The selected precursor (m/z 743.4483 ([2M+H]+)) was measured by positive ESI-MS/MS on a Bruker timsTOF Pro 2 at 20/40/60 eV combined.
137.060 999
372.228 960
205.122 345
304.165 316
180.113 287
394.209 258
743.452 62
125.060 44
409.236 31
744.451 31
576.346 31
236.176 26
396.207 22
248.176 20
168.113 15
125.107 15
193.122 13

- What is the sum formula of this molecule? C21H29N3O3
- Canonical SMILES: COc1cc(CNC(=O)NC2CCCCC2C#N)ccc1OC1CCCC1
